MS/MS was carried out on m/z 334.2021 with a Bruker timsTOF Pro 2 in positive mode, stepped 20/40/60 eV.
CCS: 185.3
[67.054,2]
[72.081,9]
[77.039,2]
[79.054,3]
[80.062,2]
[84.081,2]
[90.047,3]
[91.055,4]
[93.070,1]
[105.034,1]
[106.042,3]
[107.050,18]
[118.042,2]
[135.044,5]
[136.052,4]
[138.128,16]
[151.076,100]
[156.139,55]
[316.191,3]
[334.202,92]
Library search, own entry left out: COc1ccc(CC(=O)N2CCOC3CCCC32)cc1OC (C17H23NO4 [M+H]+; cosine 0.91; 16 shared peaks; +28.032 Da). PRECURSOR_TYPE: [M+H]+. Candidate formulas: C19H27NO4 (+2.4 ppm), C17H29F2NOS (+3.1 ppm), C17H32FNS2 (-3.6 ppm), C19H28ClN3 (-7.1 ppm); 21 CHNOPSFCl formulas within 10 ppm. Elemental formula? C19H27NO4. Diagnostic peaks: 107.050 = hydroxybenzyl; 91.055 = benzyl/tropylium. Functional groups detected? amide; methoxy; benzene ring; morpholine. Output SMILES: COc1ccc(CC(=O)N2CC(C)(C)OC3CCCC32)cc1OC.
